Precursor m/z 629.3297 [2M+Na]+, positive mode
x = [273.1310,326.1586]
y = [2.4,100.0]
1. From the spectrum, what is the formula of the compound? C15H21N5O2
2. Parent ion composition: C30H42N10NaO4+
3. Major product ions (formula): 326.1586 C15H21N5NaO2+
4. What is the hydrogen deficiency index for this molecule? 8
5. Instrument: Bruker timsTOF Pro 2
6. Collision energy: 60 eV
7. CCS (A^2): 246.6
